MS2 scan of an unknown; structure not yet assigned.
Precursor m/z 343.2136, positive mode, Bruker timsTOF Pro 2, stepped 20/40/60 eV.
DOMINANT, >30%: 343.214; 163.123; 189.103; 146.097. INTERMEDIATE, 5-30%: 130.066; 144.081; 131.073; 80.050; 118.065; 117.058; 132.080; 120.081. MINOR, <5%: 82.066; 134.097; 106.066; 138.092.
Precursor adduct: [M+H]+. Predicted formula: C19H26N4O2. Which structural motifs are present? urea; pyridine; piperidine. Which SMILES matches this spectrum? Cc1noc(C)c1C(C)CNC(=O)N1CCC(c2ccncc2)CC1. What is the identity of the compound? N-[2-(3,5-dimethyl-1,2-oxazol-4-yl)propyl]-4-(pyridin-4-yl)piperidine-1-carboxamide.
